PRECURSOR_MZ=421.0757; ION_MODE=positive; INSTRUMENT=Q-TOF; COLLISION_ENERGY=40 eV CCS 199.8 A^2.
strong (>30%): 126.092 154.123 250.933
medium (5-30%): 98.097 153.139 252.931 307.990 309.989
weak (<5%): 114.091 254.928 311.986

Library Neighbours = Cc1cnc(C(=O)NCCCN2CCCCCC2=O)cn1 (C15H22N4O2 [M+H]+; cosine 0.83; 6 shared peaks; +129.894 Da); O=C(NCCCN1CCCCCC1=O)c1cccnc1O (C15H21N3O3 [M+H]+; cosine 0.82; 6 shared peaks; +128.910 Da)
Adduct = [M+H]+
Formula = C17H22Cl2N2O4S
Groups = amide; lactam; sulfone; benzene ring; aryl chloride
Smiles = C1(=O)CCCCCN1CCCNC(=O)c1cc(S(C)(=O)=O)c(Cl)cc1Cl
Name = 2,4-dichloro-5-methanesulfonyl-N-[3-(2-oxoazepan-1-yl)propyl]benzamide
